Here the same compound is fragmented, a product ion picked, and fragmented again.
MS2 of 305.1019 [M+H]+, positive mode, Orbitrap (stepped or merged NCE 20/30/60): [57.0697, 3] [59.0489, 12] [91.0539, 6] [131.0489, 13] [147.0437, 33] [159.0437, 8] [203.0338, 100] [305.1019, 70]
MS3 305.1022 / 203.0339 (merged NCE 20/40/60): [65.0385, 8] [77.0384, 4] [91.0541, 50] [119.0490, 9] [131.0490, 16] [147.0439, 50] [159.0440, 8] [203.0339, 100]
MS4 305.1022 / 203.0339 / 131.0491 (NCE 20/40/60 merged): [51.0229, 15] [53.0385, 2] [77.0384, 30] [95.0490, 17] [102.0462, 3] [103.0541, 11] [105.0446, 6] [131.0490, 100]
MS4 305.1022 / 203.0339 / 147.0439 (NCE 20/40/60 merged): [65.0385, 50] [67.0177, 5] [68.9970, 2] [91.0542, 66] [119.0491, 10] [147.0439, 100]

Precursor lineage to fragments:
C16H17O6+, minus C5H10O2 gives C11H7O4+, minus C2O2 gives C9H7O2+
Empirical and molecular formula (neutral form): C16H16O6
Which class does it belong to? Phenylpropanoids and polyketides / Coumarins and derivatives
Structure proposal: CC(C)(O)C(O)COc1c2ccoc2cc2oc(=O)ccc12
What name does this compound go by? Oxypeucedanin
